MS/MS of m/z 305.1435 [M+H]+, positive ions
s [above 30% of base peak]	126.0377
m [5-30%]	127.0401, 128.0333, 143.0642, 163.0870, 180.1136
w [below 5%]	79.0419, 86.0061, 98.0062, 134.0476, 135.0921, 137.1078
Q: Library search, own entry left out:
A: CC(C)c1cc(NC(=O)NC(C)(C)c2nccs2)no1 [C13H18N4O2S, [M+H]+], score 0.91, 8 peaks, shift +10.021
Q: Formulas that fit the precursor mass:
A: C11H23ClF2N2O3 (-1.0 ppm), C15H20N4OS (+1.5 ppm), C10H15F3N8 (-3.1 ppm), C17H18F2N2O (-8.2 ppm); 31 CHNOPSFCl formulas within 10 ppm
Q: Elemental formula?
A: C15H20N4OS
Q: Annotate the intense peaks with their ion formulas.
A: 180.1136 C9H14N3O+, 163.0870 C9H11N2O+, 143.0642 C6H11N2S+, 137.1078 C8H13N2+, 135.0921 C8H11N2+, 134.0476 C7H6N2O+, 126.0377 C6H8NS+, 86.0061 C3H4NS+
Q: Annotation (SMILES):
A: CCC(NC(=O)NC(C)(C)c1nccs1)c1ccncc1
Q: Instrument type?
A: Bruker timsTOF Pro 2
Q: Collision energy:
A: stepped 20/40/60 eV
Q: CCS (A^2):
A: 169.5
